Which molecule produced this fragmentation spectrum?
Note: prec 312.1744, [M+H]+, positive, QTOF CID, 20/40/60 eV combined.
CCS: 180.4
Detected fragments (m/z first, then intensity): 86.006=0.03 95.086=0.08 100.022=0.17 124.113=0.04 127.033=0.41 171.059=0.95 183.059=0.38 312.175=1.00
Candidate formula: C15H25N3O2S. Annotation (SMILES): OC1(CNCc2cnc(N3CCOCC3)s2)CCCCC1.
